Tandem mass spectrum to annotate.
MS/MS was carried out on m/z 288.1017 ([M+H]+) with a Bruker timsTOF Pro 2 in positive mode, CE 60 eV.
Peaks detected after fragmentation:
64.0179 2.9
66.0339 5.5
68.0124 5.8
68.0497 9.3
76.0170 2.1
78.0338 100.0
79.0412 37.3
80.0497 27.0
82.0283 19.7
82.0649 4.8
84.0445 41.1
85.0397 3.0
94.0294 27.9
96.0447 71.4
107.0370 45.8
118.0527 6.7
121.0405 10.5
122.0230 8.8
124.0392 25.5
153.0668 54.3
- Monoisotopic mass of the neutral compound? 287.0940
- What's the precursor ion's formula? C11H18N3O4S+
- How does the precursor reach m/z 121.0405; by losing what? C5H13NO3S
- Top-ranked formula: C11H17N3O4S
- Total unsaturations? 5
- 2D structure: CNC(=O)c1cc(S(=O)(=O)N2CC(OC)C2)cn1C
